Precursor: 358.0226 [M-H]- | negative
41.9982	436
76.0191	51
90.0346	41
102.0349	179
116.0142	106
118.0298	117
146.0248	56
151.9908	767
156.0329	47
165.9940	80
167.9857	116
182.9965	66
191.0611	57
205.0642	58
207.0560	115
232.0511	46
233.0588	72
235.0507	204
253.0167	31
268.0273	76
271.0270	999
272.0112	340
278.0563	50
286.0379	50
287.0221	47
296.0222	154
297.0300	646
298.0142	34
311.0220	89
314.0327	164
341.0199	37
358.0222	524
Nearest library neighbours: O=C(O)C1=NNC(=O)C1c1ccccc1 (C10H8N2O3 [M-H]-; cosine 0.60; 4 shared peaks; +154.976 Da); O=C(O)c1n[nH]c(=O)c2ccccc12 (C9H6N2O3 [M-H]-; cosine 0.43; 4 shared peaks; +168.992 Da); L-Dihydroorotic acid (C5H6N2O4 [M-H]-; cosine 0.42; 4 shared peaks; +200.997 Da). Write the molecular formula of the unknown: C16H10ClN3O5. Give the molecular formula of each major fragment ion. 314.0327 C15H9ClN3O3-; 297.0300 C15H8ClN3O2-; 296.0222 C15H7ClN3O2-; 272.0112 C14H7ClNO3-; 271.0270 C14H8ClN2O2-; 235.0507 C14H7N2O2-; 102.0349 C7H4N-; 41.9982 CNO-. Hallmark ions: 41.9982 = cyanate. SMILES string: O=C1NC(=O)C(c2ccccc2[N+](=O)[O-])=C1Nc1ccc(O)c(Cl)c1. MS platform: Orbitrap ID-X, MSn scans merged into one pseudo-MS2. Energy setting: stepped or merged NCE 15/20/40/60.
